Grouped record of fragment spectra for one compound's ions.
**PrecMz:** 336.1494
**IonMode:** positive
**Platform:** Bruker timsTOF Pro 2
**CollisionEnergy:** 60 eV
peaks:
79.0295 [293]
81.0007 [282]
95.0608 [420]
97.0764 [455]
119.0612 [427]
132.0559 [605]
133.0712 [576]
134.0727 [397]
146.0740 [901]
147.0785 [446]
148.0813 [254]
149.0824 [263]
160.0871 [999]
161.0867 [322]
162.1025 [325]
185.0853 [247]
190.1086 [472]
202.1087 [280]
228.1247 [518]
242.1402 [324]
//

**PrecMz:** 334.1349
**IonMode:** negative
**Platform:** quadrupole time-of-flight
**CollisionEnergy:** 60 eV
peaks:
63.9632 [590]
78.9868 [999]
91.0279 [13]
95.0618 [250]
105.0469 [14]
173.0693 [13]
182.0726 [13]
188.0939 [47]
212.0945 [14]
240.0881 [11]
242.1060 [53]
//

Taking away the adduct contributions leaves 335.1421 from 336.1494 as [M+H]+, 335.1422 from 334.1349 as [M-H]-.
{"formula": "C15H21N5O2S", "fragments": "from the [M-H]- precursor, 188.0939 C9H10N5-, 95.0618 C5H7N2-, 78.9868 CH3O2S-, 63.9632 O2S-", "smiles": "c1c(C)nn(-c2ccc(NCC3(CS(C)(=O)=O)CC3)nn2)c1C"}
